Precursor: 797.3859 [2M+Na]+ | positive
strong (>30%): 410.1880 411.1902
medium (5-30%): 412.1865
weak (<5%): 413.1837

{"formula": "C21H29N3O2S", "instrument": "Bruker timsTOF Pro 2", "collision_energy": "20 eV", "ccs": "278.8"}
